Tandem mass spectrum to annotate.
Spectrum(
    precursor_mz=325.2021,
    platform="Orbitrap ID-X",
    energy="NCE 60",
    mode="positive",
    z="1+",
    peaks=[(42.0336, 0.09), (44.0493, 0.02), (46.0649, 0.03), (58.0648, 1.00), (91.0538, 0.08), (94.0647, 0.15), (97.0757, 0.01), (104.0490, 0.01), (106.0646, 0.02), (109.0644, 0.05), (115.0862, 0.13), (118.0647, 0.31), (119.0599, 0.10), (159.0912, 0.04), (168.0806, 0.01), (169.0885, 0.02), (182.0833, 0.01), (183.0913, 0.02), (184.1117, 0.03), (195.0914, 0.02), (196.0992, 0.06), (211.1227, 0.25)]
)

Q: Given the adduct [M+H]+, what is the neutral mass? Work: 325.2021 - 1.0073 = 324.1948 Da.
Candidate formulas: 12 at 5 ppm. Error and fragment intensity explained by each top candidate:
C19H24N4O -0.6 ppm, 100%
C16H25FN4O2 -4.1 ppm, 84%
C12H21FN10 +4.2 ppm, 91%
m/z 115.0862: C5H11N2O+ (C19H24N4O); unassigned (C12H21FN10).
Preferred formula C19H24N4O -- -0.6 ppm, RDBE 10, strongest fragment support.
Main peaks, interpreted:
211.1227 C14H15N2+, loss of C5H10N2O
119.0599 C7H7N2+, loss of C12H18N2O
118.0647 C8H8N+, loss of C11H17N3O
115.0862 C5H11N2O+, loss of C14H14N2
94.0647 C6H8N+, loss of C13H17N3O
58.0648 C3H8N+, loss of C16H17N3O
42.0336 C2H4N+, loss of C17H21N3O
Record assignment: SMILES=CCNC(=O)CN1CC=C(c2cnn(-c3ccc(C)cc3)c2)CC1; formula=C19H24N4O
